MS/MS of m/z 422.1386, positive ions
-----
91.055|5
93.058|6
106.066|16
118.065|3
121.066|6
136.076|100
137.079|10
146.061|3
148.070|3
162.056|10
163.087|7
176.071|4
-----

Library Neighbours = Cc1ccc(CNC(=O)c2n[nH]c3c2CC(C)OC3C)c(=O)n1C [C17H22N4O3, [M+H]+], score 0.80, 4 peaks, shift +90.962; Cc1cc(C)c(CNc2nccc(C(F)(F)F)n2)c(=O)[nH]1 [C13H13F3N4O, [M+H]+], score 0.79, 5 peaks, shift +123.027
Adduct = [M+H]+
Candidate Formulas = C17H23ClF3N5S (-0.4 ppm), C19H23N3O6S (+1.3 ppm), C18H28ClNO6S (-3.0 ppm), C15H27Cl2F2N3O4 (-7.9 ppm), C17H23N7O2S2 (-9.8 ppm); 177 CHNOPSFCl formulas within 10 ppm
Formula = C19H23N3O6S
Groups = amide; methoxy; sulfonamide; benzene ring
Name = N-(3-methoxyphenyl)-2-(N-{[(3-methoxyphenyl)carbamoyl]methyl}methanesulfonamido)acetamide
Smiles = COc1cccc(NC(=O)CN(CC(=O)Nc2cccc(OC)c2)S(C)(=O)=O)c1
Instrument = Bruker timsTOF Pro 2
Collision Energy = 60 eV
Ccs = 203.2
